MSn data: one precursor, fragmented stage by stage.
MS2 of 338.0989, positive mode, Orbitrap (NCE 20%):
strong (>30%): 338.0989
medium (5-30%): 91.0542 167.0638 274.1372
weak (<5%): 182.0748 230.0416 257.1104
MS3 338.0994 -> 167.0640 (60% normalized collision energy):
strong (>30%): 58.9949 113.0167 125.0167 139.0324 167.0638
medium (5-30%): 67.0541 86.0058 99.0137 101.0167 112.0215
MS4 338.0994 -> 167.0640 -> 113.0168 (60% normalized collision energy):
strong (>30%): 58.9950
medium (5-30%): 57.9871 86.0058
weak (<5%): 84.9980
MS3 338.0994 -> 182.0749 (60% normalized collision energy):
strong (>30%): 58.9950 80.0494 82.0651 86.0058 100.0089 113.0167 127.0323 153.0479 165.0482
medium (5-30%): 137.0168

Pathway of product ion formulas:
C15H20N3O2S2+ -(C7H9NO2S)-> C8H11N2S+ -(C4H6)-> C4H5N2S+
C15H20N3O2S2+ -(C7H8O2S)-> C8H12N3S+
{"adduct": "[M+H]+", "formula": "C15H19N3O2S2", "smiles": "O=S(=O)(Cc1ccccc1)NCC1CCCN1c1nccs1"}
